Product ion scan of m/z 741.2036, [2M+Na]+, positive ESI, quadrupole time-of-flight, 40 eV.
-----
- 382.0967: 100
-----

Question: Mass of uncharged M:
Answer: 359.1070
Question: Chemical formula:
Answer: C21H14FN3O2
Question: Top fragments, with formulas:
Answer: 382.0967 C21H14FN3NaO2+
